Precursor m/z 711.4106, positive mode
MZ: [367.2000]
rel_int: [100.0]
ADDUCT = [2M+Na]+
FORMULA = C20H28N2O3
INSTRUMENT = Bruker timsTOF Pro 2
COLLISION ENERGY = 20 eV
CCS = 268.5
